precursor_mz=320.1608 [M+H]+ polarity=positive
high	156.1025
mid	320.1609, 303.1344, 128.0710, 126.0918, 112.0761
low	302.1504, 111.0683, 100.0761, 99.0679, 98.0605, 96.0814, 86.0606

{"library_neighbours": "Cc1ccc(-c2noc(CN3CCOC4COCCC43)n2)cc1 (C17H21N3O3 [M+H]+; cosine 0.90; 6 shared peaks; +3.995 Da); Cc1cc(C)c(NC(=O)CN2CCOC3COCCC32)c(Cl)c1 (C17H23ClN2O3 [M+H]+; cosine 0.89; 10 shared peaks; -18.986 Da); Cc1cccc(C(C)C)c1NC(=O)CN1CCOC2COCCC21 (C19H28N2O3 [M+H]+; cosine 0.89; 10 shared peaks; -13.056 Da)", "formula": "C16H21N3O4", "fragments": "303.1344 C16H19N2O4+, 156.1025 C8H14NO2+, 128.0710 C6H10NO2+, 126.0918 C7H12NO+, 112.0761 C6H10NO+", "groups": "amide; tertiary amine; benzene ring; morpholine", "smiles": "C(N)(=O)c1ccccc1NC(=O)CN1CCOC2COCCC21", "name": "rac-2-{2-[(4aR,8aR)-octahydropyrano[3,4-b][1,4]oxazin-1-yl]acetamido}benzamide", "instrument": "Bruker timsTOF Pro 2", "collision_energy": "stepped 20/40/60 eV", "ccs": "178.2"}
